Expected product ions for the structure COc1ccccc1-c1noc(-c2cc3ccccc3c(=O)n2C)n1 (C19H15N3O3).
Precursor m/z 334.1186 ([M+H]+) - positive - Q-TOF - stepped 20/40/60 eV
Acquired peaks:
mass_to_charge=89.039 | rel_int=0.42; mass_to_charge=103.055 | rel_int=0.08; mass_to_charge=116.050 | rel_int=0.08; mass_to_charge=117.034 | rel_int=0.03;
mass_to_charge=118.042 | rel_int=0.05; mass_to_charge=130.066 | rel_int=0.08; mass_to_charge=131.049 | rel_int=0.25; mass_to_charge=143.037 | rel_int=0.03;
mass_to_charge=144.045 | rel_int=0.04; mass_to_charge=158.060 | rel_int=1.00; mass_to_charge=186.055 | rel_int=0.75; mass_to_charge=334.119 | rel_int=0.21
Ion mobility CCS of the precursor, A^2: 182.3
